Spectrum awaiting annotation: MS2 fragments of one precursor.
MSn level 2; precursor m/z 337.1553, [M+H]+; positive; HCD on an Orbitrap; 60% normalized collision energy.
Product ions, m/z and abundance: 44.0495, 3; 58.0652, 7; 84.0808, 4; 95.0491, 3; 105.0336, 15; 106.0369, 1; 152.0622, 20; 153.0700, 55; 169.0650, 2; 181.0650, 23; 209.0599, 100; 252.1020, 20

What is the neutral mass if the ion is [M+H]+? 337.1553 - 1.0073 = 336.1480 Da.
Within 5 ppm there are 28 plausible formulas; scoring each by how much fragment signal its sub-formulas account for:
C12H22ClFN6O2 +1.0 ppm, 63%
C11H22FN6O3P +1.5 ppm, 99%
C20H20N2O3 +1.9 ppm, 99%
C10H18F2N8O3 +3.1 ppm, 99%
C15H21ClN6O +4.4 ppm, 90%
Equal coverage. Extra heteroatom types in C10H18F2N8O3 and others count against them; C20H20N2O3 stands (+1.9 ppm, RDBE 12).
Peak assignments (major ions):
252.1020 C16H14NO2+, loss of C4H7NO
209.0599 C14H9O2+, loss of C6H12N2O
181.0650 C13H9O+, loss of C7H12N2O2
153.0700 C12H9+, loss of C8H12N2O3
152.0622 C12H8+, loss of C8H13N2O3
105.0336 C7H5O+, loss of C13H16N2O2; benzoyl
58.0652 C3H8N+, loss of C17H13NO3
Substructures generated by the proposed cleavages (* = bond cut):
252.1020 *CCN(*)C(=O)c1ccc(C(=O)c2ccccc2)cc1
209.0599 *C(=O)c1ccc(C(=O)c2ccccc2)cc1
181.0650 *c1ccc(C(=O)c2ccccc2)cc1
105.0336 *C(=O)c1ccccc1
Assigned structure c1cccc(C(=O)c2ccc(C(=O)N3CCNC(=O)C3(C)C)cc2)c1; molecular formula C20H20N2O3.
